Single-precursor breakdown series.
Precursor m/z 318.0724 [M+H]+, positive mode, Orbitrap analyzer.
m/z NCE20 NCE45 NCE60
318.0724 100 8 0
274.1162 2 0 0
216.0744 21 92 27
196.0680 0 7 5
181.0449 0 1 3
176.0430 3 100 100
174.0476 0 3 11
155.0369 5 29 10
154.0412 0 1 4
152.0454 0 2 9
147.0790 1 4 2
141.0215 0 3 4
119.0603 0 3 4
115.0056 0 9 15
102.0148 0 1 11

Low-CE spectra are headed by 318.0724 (C12H12ClF3N5+); high-CE spectra are headed by 176.0430 (C6H5F3N3+).
FRAGMENTS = 216.0744 C9H9F3N3+, 176.0430 C6H5F3N3+, 155.0369 C7H8ClN2+, 115.0056 C4H4ClN2+
FORMULA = C12H11ClF3N5
SMILES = Clc1cnn(CC2CN(c3cc(C(F)(F)F)ncn3)C2)c1
